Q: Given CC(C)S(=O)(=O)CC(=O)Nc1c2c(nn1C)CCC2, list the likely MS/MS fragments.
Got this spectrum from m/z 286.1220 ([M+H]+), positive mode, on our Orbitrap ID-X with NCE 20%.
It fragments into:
30-100%: 286.1219	180.1131 | 0-5%: 179.1056
